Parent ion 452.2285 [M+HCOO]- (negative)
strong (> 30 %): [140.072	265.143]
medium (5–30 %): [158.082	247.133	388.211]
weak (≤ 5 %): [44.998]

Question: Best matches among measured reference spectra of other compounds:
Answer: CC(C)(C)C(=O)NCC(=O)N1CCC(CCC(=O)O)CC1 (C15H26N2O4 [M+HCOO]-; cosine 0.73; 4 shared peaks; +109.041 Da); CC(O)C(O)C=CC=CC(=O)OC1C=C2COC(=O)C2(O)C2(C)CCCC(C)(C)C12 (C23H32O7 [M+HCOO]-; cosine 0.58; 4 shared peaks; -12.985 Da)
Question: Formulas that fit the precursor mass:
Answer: C22H33NO6 (-1.2 ppm), C20H33ClF3N3 (-3.0 ppm), C18H35ClFN5S (+4.2 ppm); 23 CHNOPSFCl formulas within 5 ppm
Question: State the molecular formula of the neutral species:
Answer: C22H33NO6
Question: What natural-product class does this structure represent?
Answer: Terpenoids / Sesquiterpenoids
Question: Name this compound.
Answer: Berkedrimane B
Question: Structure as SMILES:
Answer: CC(=O)NC(C(=O)OC1CCC(C)(C)C2CC=C3C(=O)OCC3(O)C12C)C(C)C
Question: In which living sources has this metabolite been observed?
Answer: Penicillium solitum
Question: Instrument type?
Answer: Orbitrap ID-X
Question: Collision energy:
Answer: NCE 20
